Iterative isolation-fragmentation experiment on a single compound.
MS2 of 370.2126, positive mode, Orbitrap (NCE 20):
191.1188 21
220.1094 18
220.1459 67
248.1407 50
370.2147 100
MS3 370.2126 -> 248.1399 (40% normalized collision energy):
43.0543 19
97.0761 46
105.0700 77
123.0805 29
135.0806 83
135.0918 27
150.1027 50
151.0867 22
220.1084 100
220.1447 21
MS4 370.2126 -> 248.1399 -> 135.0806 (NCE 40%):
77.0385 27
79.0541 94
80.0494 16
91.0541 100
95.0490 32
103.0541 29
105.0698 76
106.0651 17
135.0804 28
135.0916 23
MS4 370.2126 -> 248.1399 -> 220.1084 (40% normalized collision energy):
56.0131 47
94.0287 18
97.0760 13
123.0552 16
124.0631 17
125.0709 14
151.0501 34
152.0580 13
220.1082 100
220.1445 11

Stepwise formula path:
C21H28N3O3+ -(C8H10O)-> C13H18N3O2+ -(C4H7N3O)-> C9H11O+
C21H28N3O3+ -(C8H10O)-> C13H18N3O2+ -(C2H4)-> C11H14N3O2+
{"adduct": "[M+H]+", "formula": "C21H27N3O3", "smiles": "Cc1ccc(C)c(OCC(=O)N2CCC3CCC32c2nnc(C(C)C)o2)c1"}
